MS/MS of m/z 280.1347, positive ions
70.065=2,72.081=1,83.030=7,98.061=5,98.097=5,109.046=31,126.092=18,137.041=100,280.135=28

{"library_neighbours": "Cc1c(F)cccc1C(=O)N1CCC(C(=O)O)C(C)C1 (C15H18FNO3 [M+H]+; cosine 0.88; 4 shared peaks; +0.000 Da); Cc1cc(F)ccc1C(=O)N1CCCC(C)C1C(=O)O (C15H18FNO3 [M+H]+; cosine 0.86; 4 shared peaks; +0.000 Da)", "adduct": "[M+H]+", "formula": "C15H18FNO3", "precursor_ion": "C15H19FNO3+", "fragments": "137.041 C8H6FO+; 126.092 C7H12NO+; 109.046 C7H6F+; 98.097 C6H12N+; 98.061 C5H8NO+", "groups": "ester; lactam; benzene ring; aryl fluoride", "smiles": "CCN1CC(COC(=O)c2cc(C)cc(F)c2)CC1=O", "instrument": "Bruker timsTOF Pro 2", "collision_energy": "20/40/60 eV combined", "ccs": "165.0"}
